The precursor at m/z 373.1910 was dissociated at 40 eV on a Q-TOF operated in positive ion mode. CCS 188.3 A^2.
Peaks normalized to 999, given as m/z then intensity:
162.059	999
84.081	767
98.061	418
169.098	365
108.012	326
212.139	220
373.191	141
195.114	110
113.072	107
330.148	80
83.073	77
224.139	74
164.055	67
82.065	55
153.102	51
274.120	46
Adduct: [M+H]+
Formula: C16H28N4O4S
Smiles: CS(=O)(=O)N1CCC(N2CCN(C(=O)C(=O)N3CCCC3)CC2)CC1
